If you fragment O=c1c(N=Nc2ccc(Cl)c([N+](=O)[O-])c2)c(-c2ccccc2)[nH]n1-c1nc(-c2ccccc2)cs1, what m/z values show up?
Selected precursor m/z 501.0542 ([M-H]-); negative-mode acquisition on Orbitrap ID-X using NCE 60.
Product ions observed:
intermediate (5–30 %): 133.011 151.990 165.993
dominant (> 30 %): 149.999 160.022 174.025 195.991 288.048
